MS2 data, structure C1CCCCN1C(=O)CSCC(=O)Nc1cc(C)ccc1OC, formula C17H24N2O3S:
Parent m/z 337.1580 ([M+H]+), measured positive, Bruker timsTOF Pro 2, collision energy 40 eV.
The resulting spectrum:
84.081 / 272, 98.097 / 1000, 137.084 / 27, 138.091 / 31
150.092 / 142, 158.064 / 34, 172.080 / 750, 174.076 / 48
